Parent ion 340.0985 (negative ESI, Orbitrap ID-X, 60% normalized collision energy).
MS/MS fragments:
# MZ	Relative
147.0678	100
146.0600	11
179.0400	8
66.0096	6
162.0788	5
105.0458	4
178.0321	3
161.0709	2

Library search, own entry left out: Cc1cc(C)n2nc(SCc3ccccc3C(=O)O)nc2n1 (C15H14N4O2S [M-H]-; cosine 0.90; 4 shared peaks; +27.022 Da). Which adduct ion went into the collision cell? [M-H]-. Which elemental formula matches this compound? C15H15N7OS. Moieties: amide; thioether; pyridine; pyrimidine. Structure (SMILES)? Cc1cc(C)n2nc(SCC(=O)NN=Cc3cccnc3)nc2n1.
